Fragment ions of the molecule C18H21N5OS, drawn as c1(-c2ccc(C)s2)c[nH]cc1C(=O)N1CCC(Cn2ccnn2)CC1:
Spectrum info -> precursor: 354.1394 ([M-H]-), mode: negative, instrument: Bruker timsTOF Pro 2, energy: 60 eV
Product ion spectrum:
HIGH, above 30% of base peak: 162.0384 [C9H8NS-] 185.0720 161.0315 [C9H7NS-] 231.0592 [C12H11N2OS-] 285.1074 [C16H17N2OS-] 128.0518 134.0198 183.0549
